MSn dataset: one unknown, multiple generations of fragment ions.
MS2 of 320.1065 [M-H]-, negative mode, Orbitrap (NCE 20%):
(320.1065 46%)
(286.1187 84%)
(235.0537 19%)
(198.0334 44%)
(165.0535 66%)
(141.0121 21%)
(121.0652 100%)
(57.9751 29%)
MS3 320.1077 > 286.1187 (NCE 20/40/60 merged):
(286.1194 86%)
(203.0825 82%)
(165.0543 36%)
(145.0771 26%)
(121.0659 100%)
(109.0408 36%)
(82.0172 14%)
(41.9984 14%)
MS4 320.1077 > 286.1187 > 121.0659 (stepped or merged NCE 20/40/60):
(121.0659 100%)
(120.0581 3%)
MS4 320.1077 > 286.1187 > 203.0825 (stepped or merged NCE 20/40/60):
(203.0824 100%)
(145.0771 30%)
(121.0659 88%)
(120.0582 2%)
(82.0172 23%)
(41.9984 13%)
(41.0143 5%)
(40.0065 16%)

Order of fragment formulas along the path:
C15H18N3O3S- -(H2S)-> C15H16N3O3- -(C7H7N3O2)-> C8H9O-
Based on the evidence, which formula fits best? C15H19N3O3S
Candidate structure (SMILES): Cc1cccc(C)c1OCC(=O)NNC(=S)NC(=O)C1CC1
